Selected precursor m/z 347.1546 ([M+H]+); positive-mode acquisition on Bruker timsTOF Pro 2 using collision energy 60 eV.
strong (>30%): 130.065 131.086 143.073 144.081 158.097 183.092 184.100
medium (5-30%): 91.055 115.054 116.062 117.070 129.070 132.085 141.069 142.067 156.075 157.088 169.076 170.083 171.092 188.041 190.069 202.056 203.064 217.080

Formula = C17H22N4O2S
Smiles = CCNC(=O)CNC(=O)CSc1nccn1-c1ccc(C)cc1C
Name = 2-(2-{[1-(2,4-dimethylphenyl)-1H-imidazol-2-yl]sulfanyl}acetamido)-N-ethylacetamide
